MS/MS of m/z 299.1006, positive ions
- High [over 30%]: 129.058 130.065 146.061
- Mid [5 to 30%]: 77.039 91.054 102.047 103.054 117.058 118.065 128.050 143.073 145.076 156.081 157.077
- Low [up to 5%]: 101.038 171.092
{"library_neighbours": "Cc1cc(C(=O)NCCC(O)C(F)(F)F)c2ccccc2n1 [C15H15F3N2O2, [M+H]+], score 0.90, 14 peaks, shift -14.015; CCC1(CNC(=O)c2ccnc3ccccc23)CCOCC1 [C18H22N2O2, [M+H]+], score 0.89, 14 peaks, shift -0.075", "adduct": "[M+H]+", "formula": "C14H13F3N2O2", "smiles": "O=C(NCCC(O)C(F)(F)F)c1ccnc2ccccc12", "name": "N-(4,4,4-trifluoro-3-hydroxybutyl)quinoline-4-carboxamide", "instrument": "Bruker timsTOF Pro 2", "collision_energy": "60 eV", "ccs": "166.6"}
